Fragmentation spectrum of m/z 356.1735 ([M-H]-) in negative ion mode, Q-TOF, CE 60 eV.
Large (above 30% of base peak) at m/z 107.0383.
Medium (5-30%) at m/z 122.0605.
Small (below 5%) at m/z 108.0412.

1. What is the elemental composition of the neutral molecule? C18H23N5O3
2. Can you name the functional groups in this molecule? amide; lactam; methoxy; pyridine; pyrazole
3. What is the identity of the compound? 2-(6-methoxypyridin-2-yl)-N-[(2R,3R)-1-methyl-2-(1-methyl-1H-pyrazol-5-yl)-6-oxopiperidin-3-yl]acetamide
4. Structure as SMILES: O=C1CCC(NC(=O)Cc2cccc(OC)n2)C(c2ccnn2C)N1C
